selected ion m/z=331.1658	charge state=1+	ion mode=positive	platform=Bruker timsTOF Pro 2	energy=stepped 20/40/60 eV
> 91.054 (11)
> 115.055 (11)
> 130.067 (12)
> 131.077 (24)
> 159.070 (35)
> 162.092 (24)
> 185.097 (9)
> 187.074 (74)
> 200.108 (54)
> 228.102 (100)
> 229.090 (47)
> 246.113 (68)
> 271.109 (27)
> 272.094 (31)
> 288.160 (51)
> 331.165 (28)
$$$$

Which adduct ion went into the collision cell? [M+H]+. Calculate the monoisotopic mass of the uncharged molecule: 330.1580. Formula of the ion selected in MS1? C18H23N2O4+. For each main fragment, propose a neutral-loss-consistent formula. 246.113 C14H16NO3+; 228.102 C14H14NO2+; 200.108 C13H14NO+. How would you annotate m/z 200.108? C13H14NO+. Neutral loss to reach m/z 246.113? C4H7NO. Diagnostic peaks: 91.054 = benzyl/tropylium. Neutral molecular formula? C18H22N2O4. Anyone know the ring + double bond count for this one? 9. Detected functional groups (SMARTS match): ester; urea; benzene ring. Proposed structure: C=CCOc1ccc(C2NC(=O)NC(C)=C2C(=O)OC(C)C)cc1.
